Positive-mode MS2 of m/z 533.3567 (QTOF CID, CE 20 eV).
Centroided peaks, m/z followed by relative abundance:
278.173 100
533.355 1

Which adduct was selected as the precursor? [2M+Na]+. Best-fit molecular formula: C14H25NO3. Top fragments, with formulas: 278.173 C14H25NNaO3+.
